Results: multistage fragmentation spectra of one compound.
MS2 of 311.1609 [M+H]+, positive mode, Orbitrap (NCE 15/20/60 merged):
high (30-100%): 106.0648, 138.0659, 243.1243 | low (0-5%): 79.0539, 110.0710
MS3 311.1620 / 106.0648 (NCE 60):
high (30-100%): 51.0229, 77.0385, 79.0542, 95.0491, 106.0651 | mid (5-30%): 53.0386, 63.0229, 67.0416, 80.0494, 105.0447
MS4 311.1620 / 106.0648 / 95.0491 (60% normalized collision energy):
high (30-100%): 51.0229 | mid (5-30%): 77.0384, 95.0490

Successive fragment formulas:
C16H19N6O+, minus C9H11N5O gives C7H8N+
formula: C16H18N6O
smiles: Cc1cc(NC(=O)Nc2ccc(Cn3ccnc3)cc2)nn1C
